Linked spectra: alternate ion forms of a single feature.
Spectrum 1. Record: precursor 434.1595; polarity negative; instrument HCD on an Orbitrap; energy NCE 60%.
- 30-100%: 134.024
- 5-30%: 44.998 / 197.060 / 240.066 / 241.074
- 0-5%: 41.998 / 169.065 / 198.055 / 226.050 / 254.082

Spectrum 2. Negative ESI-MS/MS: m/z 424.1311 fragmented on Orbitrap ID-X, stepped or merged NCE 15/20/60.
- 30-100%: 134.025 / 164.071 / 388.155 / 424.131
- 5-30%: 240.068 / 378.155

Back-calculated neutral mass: 389.1613 from 434.1595 as [M+HCOO]-; 389.1617 from 424.1311 as [M+Cl]-.
{"formula": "C24H23NO4", "fragments": "from the [M+HCOO]- precursor, 240.066 C14H10NO3-; 226.050 C13H8NO3-; 197.060 C13H9O2-; 134.024 C7H4NO2-", "smiles": "CCC(Oc1cccc(NC(=O)c2cccc(OC)c2)c1)C(=O)c1ccccc1", "name": "N-[3-(1-benzoylpropoxy)phenyl]-3-methoxybenzamide"}
